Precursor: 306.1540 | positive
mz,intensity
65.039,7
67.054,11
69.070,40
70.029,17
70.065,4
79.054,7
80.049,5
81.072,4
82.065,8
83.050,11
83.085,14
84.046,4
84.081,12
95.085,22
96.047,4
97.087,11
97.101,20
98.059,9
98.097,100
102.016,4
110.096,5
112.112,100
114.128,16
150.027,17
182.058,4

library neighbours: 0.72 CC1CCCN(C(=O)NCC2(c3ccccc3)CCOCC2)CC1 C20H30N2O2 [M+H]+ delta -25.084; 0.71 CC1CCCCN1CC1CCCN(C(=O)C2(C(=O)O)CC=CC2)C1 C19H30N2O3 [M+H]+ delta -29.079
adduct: [M+H]+
neutral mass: 305.1463
formula: C12H18F3N5O
diagnostic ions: 84.081 = tetrahydropyridinium (piperidine type)
groups: urea, piperidine, trifluoromethyl
smiles: CC1CC(C)CN(C(=O)NCc2nc(C(F)(F)F)n[nH]2)C1
instrument: Bruker timsTOF Pro 2
collision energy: 60 eV
ccs: 167.9
